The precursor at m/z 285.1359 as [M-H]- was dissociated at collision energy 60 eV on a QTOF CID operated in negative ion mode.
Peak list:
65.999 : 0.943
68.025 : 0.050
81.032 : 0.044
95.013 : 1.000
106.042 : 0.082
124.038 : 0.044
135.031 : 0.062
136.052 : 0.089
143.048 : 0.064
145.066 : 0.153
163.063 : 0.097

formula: C15H18N4O2
smiles: COc1ccccc1CC1CCCN1C(=O)c1c[nH]nn1
